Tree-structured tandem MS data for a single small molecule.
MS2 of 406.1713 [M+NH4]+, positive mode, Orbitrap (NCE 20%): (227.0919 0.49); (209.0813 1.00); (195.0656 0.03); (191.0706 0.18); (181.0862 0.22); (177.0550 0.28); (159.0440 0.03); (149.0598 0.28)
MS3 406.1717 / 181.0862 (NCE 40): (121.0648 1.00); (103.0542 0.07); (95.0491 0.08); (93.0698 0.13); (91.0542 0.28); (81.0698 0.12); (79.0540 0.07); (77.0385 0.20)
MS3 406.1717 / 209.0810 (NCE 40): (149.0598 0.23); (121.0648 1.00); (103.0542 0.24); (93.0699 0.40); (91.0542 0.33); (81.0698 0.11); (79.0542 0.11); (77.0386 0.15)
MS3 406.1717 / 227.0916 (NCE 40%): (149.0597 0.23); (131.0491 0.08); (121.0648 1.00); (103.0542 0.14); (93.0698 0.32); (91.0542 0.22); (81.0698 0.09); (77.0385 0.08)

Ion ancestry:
C17H28NO10+, minus C7H15NO7 gives C10H13O3+
C17H28NO10+, minus C6H15NO6 gives C11H13O4+
C17H28NO10+, minus C6H13NO5 gives C11H15O5+
1. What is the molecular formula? C17H24O10
2. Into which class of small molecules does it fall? Terpene glycosides
3. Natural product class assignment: Terpenoids / Monoterpenoids
4. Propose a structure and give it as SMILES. COC(=O)C1=COC(OC2OC(CO)C(O)C(O)C2O)C2C(CO)=CCC12
5. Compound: Geniposide
6. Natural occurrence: Gardenia jasminoides, Rehmannia glutinosa, Lippia alba and others
